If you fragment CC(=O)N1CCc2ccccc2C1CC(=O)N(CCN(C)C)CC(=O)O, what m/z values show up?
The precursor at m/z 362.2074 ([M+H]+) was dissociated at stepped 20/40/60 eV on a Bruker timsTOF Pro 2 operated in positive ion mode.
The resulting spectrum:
mass      Abund
105.071   3
117.058   3
132.082   100
174.092   48
216.103   9
317.151   4
362.208   48
Ion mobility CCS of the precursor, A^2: 179.5
